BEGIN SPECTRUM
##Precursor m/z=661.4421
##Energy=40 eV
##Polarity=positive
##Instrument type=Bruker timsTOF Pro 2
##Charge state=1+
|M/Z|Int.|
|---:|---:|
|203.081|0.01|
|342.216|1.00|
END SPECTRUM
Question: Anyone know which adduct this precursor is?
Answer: [2M+Na]+
Question: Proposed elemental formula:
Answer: C18H29N3O2
Question: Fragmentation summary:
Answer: 342.216 C18H29N3NaO2+
Question: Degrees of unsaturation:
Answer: 6
Question: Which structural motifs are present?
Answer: amide, alcohol, pyrazole
Question: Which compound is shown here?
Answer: N-(cyclohexylmethyl)-N-(2-hydroxyethyl)-1-methyl-4,5,6,7-tetrahydro-1H-indazole-3-carboxamide
Question: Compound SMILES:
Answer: Cn1nc(C(=O)N(CCO)CC2CCCCC2)c2c1CCCC2
